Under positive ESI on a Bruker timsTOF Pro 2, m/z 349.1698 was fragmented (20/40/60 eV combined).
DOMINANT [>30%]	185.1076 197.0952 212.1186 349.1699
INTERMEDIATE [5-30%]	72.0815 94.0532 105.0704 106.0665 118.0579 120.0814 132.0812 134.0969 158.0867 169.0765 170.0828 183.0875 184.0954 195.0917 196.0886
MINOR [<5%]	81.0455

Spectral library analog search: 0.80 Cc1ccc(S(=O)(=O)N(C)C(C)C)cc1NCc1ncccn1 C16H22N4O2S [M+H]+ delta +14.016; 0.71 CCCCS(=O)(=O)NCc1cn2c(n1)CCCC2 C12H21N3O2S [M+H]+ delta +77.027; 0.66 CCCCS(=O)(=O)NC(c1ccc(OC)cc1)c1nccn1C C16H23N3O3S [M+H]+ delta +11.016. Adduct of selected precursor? [M+H]+. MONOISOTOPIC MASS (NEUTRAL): 348.1620. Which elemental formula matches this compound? C17H24N4O2S. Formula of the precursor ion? C17H25N4O2S+. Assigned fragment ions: 212.1186 C13H14N3+, 196.0886 C12H10N3+, 195.0917 C13H11N2+, 134.0969 C9H12N+, 120.0814 C8H10N+. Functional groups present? aniline nitrogen; sulfonamide; benzene ring; pyrimidine. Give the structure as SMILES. CCN(CC)S(=O)(=O)c1cc(C)c(C)c(NCc2ncccn2)c1.
